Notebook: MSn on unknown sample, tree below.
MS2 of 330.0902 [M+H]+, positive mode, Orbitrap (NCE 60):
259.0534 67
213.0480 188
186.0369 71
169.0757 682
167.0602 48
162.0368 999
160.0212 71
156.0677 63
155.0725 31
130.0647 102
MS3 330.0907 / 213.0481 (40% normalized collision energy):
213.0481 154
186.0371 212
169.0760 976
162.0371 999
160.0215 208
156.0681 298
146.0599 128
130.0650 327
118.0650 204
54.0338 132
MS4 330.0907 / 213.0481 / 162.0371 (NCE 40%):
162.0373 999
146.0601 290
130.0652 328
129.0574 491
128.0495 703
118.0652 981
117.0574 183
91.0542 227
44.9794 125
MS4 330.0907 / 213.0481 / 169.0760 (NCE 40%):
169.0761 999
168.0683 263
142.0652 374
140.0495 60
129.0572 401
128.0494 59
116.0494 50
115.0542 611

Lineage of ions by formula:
C16H16N3O3S+, minus C4H7NO3 gives C12H9N2S+, minus C3HN gives C9H8NS+
C16H16N3O3S+, minus C4H7NO3 gives C12H9N2S+, minus CS gives C11H9N2+
Determine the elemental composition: C16H15N3O3S
Proposed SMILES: COC(=O)CNC(=O)c1csc(-c2cc3ccccc3n2C)n1
